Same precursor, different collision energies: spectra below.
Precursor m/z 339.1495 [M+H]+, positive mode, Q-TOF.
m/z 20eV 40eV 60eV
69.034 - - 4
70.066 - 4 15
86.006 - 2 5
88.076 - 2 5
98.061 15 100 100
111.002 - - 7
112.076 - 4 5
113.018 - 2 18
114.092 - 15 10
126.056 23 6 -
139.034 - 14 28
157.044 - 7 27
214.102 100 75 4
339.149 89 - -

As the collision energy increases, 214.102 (C9H16N3OS+) gives way to 98.061 (C5H8NO+) as the dominant ion.
1. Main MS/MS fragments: 214.102 C9H16N3OS+; 157.044 C6H9N2OS+; 139.034 C6H7N2S+; 126.056 C6H8NO2+; 114.092 C6H12NO+; 113.018 C4H5N2S+; 98.061 C5H8NO+; 70.066 C4H8N+
2. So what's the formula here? C15H22N4O3S
3. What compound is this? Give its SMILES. CN1CCOC(CN(C(=O)CN2CCCC2=O)c2nccs2)C1
